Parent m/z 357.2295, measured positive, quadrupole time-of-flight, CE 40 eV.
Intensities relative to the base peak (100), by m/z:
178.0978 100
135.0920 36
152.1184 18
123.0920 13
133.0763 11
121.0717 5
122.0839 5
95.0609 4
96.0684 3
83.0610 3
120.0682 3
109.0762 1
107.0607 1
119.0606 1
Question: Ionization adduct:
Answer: [M+H]+
Question: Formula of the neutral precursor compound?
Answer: C20H28N4O2
Question: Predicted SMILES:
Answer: CCCOc1cccc(CCNC(=O)N2CCC(c3nccn3C)C2)c1
